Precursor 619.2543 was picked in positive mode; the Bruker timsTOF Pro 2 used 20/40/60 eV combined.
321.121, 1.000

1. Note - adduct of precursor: [2M+Na]+
2. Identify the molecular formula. C17H18N2O3
3. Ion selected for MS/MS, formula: C34H36N4NaO6+
